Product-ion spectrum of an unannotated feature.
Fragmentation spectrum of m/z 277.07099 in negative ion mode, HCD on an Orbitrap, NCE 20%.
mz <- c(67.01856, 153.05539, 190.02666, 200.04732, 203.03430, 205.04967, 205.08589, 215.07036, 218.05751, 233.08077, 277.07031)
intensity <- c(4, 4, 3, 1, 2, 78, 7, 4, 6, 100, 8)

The [M-H]- assignment implies a neutral mass of 277.07099 + 1.0073 = 278.0783 Da.
Candidate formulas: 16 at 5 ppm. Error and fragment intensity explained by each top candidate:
C9H15ClN4O4 +0.3 ppm, 47%
C8H15N4O5P +0.9 ppm, 47%
C12H16F2O3S -2.0 ppm, 98%
C14H14O6 -2.8 ppm, 100%
C6H16ClFN4O5 -3.8 ppm, 95%
C14H14O6 was retained as the molecular formula: -2.8 ppm, RDBE 8, best fragment agreement.
Explaining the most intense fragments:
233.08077 C13H13O4-, loss of carbon dioxide (CO2)
218.05751 C12H10O4-, loss of C2H3O2
215.07036 C13H11O3-, loss of CH2O3
205.08589 C12H13O3-, loss of C2O3
205.04967 C11H9O4-, loss of C3H4O2
Fragment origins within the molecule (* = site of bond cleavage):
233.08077 *CCc1cc(=O)c2c(OC)cc(OC)cc2o1
218.05751 *Cc1cc(=O)c2c(OC)cc(OC)cc2o1
205.04967 *c1cc(=O)c2c(OC)cc(OC)cc2o1
Verdict: COc1cc(OC)c2c(=O)cc(CCC(=O)O)oc2c1 (formula C14H14O6).
